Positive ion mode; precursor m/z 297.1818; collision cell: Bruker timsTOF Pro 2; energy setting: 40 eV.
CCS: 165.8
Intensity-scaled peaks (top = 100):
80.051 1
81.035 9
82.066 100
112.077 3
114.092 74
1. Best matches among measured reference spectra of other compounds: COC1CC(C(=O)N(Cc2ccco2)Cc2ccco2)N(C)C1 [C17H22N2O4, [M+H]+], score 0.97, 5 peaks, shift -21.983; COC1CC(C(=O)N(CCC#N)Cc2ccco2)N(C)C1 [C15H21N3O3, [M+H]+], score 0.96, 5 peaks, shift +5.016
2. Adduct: [M+H]+
3. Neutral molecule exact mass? 296.1736
4. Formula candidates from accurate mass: C8H24N8O2S (+0.8 ppm), C15H30ClFS (+1.5 ppm), C14H29ClO4 (-3.1 ppm), C15H24N2O4 (+3.1 ppm), C9H25N6O3P (+6.6 ppm); 21 CHNOPSFCl formulas within 10 ppm
5. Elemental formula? C15H24N2O4
6. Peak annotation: 114.092 C6H12NO+, 112.077 C6H10NO+, 82.066 C5H8N+, 81.035 C5H5O+
7. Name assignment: (2S,4S)-N-[(furan-2-yl)methyl]-4-methoxy-N-(2-methoxyethyl)-1-methylpyrrolidine-2-carboxamide
8. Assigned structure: COCCN(Cc1ccco1)C(=O)C1CC(OC)CN1C
